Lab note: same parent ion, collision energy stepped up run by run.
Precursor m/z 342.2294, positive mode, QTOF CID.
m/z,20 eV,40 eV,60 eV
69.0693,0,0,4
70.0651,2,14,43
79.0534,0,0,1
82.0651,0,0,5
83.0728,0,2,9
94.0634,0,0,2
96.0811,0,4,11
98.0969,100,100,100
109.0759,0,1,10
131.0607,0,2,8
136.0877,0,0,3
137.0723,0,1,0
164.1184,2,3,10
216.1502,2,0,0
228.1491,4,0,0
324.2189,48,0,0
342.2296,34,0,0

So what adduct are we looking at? [M+H]+. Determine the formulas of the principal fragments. 324.2189 C19H26N5+; 98.0969 C6H12N+; 96.0811 C6H10N+; 70.0651 C4H8N+. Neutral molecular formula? C19H27N5O. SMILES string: Cc1cc(C)n(CC(=O)Nc2ccccc2NC2CCN(C)CC2)n1. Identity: 2-(3,5-dimethyl-1H-pyrazol-1-yl)-N-{2-[(1-methylpiperidin-4-yl)amino]phenyl}acetamide.
